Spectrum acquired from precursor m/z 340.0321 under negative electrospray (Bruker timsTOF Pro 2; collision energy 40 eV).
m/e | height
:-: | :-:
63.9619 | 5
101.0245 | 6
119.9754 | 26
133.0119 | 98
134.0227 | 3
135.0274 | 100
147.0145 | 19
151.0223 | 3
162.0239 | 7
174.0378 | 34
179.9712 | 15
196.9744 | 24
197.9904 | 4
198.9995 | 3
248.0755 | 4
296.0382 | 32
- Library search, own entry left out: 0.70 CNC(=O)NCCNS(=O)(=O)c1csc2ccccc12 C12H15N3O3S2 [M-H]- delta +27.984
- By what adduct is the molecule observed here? [M-H]-
- Which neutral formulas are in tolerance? C12H9F2N5O3S (-0.1 ppm), C14H15NO5S2 (+0.6 ppm), C9H13ClF5N3OS (+1.7 ppm), C6H15Cl2F2N7OS (-3.0 ppm), C10H16Cl2F3NO4 (-4.3 ppm); 104 CHNOPSFCl formulas within 10 ppm
- Formula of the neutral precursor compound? C14H15NO5S2
- Assigned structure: O=C(O)CC1COCCN1S(=O)(=O)c1csc2ccccc12
